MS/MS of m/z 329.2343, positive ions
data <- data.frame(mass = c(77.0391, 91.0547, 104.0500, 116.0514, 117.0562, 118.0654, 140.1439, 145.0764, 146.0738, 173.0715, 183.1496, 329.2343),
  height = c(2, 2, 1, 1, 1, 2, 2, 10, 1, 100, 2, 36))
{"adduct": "[M+H]+", "neutral_mass": "328.2263", "candidate_formulas": "C19H28N4O (+2.2 ppm), C19H36S2 (+3.6 ppm), C12H25FN10 (+6.9 ppm), C16H32N4OS (-8.1 ppm); 13 CHNOPSFCl formulas within 10 ppm", "formula": "C19H28N4O", "precursor_ion": "C19H29N4O+", "fragments": "173.0715 C10H9N2O+; 145.0764 C9H9N2+", "smiles": "CCCN1CC(NC(=O)c2cnn3c(C)c(C)ccc23)C(C)(C)C1", "name": "N-(4,4-dimethyl-1-propylpyrrolidin-3-yl)-6,7-dimethylpyrazolo[1,5-a]pyridine-3-carboxamide", "instrument": "Bruker timsTOF Pro 2", "collision_energy": "20/40/60 eV combined", "ccs": "186.2"}
